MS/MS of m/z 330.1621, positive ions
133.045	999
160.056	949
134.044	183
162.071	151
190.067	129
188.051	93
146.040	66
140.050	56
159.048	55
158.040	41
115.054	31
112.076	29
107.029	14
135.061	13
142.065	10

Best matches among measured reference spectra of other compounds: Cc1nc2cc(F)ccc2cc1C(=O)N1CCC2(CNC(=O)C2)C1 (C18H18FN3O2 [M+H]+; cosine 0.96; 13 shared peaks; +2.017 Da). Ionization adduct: [M+H]+. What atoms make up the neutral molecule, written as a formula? C18H20FN3O2. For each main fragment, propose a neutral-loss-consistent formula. 190.067 C11H9FNO+, 162.071 C10H9FN+, 160.056 C10H7FN+. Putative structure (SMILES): C12CN(C(=O)c3cc4ccc(F)cc4nc3C)CC1N(C)CCO2. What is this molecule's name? 3-[(4aS,7aR)-4-methyl-octahydropyrrolo[3,4-b][1,4]oxazine-6-carbonyl]-7-fluoro-2-methylquinoline. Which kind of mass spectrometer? Bruker timsTOF Pro 2. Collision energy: 60 eV. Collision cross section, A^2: 177.9.
